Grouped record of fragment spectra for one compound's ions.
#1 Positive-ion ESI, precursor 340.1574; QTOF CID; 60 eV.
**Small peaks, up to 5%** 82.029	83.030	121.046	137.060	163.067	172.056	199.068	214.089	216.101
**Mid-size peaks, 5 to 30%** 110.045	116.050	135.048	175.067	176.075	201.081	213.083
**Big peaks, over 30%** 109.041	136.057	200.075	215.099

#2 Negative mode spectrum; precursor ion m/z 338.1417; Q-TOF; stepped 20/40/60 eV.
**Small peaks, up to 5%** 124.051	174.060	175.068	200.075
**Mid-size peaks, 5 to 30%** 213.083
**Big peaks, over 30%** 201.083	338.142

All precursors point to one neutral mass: 339.1501 from 340.1574 as [M+H]+; 339.1490 from 338.1417 as [M-H]-.
Formula: C18H18FN5O
Formula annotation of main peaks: from the [M-H]- precursor, 213.083 C13H10FN2-, 201.083 C12H10FN2-, 124.051 C5H6N3O-
Please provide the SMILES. Cn1cc(C(=O)N2CCCC2c2nc(-c3ccccc3F)c[nH]2)cn1
